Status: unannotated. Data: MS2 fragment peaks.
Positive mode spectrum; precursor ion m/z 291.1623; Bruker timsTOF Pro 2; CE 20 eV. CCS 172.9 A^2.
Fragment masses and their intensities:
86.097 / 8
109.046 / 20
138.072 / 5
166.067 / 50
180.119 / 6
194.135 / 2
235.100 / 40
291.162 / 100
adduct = [M+H]+
formula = C15H19FN4O
smiles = c1cc(F)ccc1CN(C(=O)Cn1ccnn1)C(C)(C)C
